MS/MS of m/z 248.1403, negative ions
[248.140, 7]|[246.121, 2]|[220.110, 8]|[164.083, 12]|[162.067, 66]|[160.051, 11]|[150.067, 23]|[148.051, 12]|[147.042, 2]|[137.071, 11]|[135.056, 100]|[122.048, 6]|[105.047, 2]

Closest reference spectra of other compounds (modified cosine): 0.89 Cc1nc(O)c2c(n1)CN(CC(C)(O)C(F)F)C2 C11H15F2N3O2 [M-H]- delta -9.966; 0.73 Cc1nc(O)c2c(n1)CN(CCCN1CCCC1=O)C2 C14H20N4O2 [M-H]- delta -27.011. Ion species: [M-H]-. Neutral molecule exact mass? 249.1477. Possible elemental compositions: C13H19N3O2 (-0.6 ppm), C8H20ClN7 (+2.8 ppm), C10H20FN3O3 (-5.2 ppm), C11H24NO3P (-7.2 ppm), C12H24ClNO2 (-7.9 ppm); 6 CHNOPSFCl formulas within 10 ppm. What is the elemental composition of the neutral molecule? C13H19N3O2. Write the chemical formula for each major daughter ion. 162.067 C8H8N3O-, 150.067 C7H8N3O-, 135.056 C7H7N2O-. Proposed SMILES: Cc1nc(O)c2c(n1)CN(CC(O)C1CCC1)C2. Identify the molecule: 6-(2-cyclobutyl-2-hydroxyethyl)-2-methyl-5H,6H,7H-pyrrolo[3,4-d]pyrimidin-4-ol. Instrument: Bruker timsTOF Pro 2. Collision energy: 40 eV. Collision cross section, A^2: 165.1.
